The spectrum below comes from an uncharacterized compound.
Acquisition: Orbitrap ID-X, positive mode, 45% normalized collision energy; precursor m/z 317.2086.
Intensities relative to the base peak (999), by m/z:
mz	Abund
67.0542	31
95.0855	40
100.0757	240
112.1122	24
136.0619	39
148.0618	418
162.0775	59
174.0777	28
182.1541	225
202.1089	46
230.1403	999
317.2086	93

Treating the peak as [M+H]+ leaves a neutral of 317.2086 - 1.0073 = 316.2013 Da.
There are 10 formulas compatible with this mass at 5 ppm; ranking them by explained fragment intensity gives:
C16H24N6O +0.5 ppm, 100%
C11H24F4N6 +4.6 ppm, 48%
C13H25FN6O2 -3.1 ppm, 26%
C14H29N4O2P -4.7 ppm, 26%
C15H28N2O5 +4.7 ppm, 26%
The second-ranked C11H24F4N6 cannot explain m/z 100.0757, whereas C16H24N6O assigns it as C5H10NO+.
Note: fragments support C16H24N6O best. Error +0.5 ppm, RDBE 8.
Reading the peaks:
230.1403 C12H16N5+, loss of morpholine (C4H9NO)
182.1541 C11H20NO+, loss of C5H5N5
162.0775 C7H8N5+, loss of C9H17NO
148.0618 C6H6N5+, loss of C10H19NO
100.0757 C5H10NO+, loss of C11H15N5; methylene-morpholinium
Assign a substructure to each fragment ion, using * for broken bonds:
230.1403 *CCC1CCN(c2ncnc3[nH]ncc23)CC1
182.1541 *CCC(CC*)CCN1CCOCC1
100.0757 *CN1CCOCC1
Name: 4-[2-(1-{1H-pyrazolo[3,4-d]pyrimidin-4-yl}piperidin-4-yl)ethyl]morpholine; Formula: C16H24N6O; SMILES: c1nc(N2CCC(CCN3CCOCC3)CC2)c2cn[nH]c2n1
